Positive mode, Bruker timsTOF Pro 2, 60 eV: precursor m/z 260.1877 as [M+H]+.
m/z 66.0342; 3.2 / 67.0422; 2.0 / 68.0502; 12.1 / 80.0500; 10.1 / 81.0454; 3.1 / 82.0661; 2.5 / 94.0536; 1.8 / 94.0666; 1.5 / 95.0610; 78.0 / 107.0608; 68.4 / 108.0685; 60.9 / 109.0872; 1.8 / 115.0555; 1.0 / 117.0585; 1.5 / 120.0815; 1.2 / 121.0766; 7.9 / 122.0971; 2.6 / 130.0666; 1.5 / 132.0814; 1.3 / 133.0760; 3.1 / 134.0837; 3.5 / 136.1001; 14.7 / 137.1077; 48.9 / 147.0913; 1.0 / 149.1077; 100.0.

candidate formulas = C11H22FN5O (-1.6 ppm), C14H21N5 (+2.8 ppm), C13H26ClN3 (-4.3 ppm), C13H25NO4 (+8.0 ppm)
formula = C14H21N5
fragments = 149.1077 C9H13N2+; 137.1077 C8H13N2+; 136.1001 C8H12N2+; 121.0766 C7H9N2+; 108.0685 C6H8N2+; 107.0608 C6H7N2+; 95.0610 C5H7N2+; 80.0500 C5H6N+
smiles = Cc1n[nH]cc1CNCCc1cn2c(n1)CCCC2
name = (2-{5H,6H,7H,8H-imidazo[1,2-a]pyridin-2-yl}ethyl)[(3-methyl-1H-pyrazol-4-yl)methyl]amine
